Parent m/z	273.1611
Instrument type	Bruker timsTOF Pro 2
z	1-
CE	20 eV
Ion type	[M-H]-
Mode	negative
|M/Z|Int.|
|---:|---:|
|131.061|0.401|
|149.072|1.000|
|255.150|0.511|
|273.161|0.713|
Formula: C16H22N2O2
Smiles: Cc1cccc(NC(=O)CC(C)(C)C2CC2)c1C(N)=O
